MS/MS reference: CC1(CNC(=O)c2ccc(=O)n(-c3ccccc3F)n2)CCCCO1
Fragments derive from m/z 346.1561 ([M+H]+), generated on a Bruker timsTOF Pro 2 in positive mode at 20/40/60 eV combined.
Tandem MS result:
tall [30-100%] | 234.068 [C11H9FN3O2+]	346.157 [C18H21FN3O3+]	217.042 [C11H6FN2O2+]
medium [5-30%] | 133.045	113.097 [C7H13O+]	123.036	95.030 [C6H4F+]	95.086 [C7H11+]
Ion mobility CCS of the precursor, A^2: 184.3
